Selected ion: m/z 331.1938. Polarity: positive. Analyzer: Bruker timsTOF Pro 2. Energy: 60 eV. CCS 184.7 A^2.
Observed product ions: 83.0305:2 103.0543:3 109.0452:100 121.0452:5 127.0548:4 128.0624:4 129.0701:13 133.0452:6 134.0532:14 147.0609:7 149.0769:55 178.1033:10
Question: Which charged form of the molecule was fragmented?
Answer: [M+H]+
Question: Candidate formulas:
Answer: C18H23FN4O (+2.8 ppm), C8H21F3N10O (+4.0 ppm), C15H27FN4OS (-7.4 ppm); 28 CHNOPSFCl formulas within 10 ppm
Question: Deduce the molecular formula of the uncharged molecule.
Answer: C18H23FN4O
Question: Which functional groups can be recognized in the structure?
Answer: amide; tertiary amine; benzene ring; pyrrolidine; pyrazole; aryl fluoride
Question: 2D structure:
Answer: Cc1nn(C)c(C)c1NC(=O)CN1CCC(c2cccc(F)c2)C1
